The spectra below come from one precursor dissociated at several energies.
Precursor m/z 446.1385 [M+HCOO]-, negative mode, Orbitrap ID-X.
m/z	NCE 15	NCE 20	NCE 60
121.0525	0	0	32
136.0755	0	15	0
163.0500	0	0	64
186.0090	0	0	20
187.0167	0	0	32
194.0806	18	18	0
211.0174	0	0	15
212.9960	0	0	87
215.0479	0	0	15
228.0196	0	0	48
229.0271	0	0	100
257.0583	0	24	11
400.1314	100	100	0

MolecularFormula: C20H23N3O4S
What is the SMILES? CCOc1ccc(NC(C)=O)cc1S(=O)(=O)NCCc1c[nH]c2ccccc12
